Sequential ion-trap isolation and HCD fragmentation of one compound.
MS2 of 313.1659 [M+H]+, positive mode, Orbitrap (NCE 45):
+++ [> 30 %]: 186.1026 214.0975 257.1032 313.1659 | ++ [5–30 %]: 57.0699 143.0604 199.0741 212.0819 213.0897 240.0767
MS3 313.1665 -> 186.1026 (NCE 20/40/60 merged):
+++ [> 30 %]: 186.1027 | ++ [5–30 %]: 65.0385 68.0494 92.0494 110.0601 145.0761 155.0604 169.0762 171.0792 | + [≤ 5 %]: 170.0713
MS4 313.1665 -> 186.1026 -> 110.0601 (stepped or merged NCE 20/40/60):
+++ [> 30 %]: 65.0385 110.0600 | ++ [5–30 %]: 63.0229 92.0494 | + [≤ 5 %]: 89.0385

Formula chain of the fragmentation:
C17H21N4O2+ -(C6H9NO2)-> C11H12N3+
Question: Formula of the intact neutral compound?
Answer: C17H20N4O2
Question: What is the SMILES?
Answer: CCC(C)NC(=O)c1cc2c(=O)n3cccc(C)c3nc2n1C
